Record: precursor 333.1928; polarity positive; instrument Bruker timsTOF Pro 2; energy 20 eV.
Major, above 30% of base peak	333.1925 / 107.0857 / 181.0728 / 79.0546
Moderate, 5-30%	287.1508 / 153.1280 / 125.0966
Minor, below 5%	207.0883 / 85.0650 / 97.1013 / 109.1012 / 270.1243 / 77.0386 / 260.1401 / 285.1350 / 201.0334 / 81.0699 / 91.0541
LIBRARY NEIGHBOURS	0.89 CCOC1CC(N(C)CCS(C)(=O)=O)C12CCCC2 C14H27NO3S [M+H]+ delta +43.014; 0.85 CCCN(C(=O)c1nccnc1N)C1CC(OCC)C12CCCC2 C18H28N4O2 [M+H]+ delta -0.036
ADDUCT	[M+H]+
FORMULA	C17H24N4O3
SMILES	CCOC1CC(Nc2c(C#N)c(=O)n(C)c(=O)n2C)C12CCCC2
